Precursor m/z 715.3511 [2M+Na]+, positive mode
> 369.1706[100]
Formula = C18H23FN4O2
Instrument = Bruker timsTOF Pro 2
Collision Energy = 60 eV
Ccs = 273.5
